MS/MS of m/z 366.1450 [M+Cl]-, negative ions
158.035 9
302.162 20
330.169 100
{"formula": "C15H21N7O2", "precursor_ion": "C15H21ClN7O2-", "fragments": "330.169 C15H20N7O2-", "smiles": "CC(O)CN1CCN(C(=O)Nc2ccc(-n3cnnn3)cc2)CC1", "instrument": "Orbitrap ID-X", "collision_energy": "NCE 20%"}
